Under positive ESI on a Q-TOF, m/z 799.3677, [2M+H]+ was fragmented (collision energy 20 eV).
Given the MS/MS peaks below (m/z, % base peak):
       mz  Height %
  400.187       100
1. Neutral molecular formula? C21H25N3O5
2. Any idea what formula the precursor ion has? C42H51N6O10+
